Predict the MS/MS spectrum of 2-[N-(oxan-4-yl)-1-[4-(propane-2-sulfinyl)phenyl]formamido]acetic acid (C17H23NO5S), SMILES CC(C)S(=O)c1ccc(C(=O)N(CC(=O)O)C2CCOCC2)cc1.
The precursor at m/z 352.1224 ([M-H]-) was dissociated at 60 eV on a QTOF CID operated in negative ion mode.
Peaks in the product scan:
236.0751:20%(C12H14NO2S-) 232.0983:28%(C13H14NO3-) 204.1033:37%(C12H14NO2-) 148.0405:19%(C8H6NO2-) 123.9991:100%(C6H4OS-) 108.0043:39%(C6H4S-)
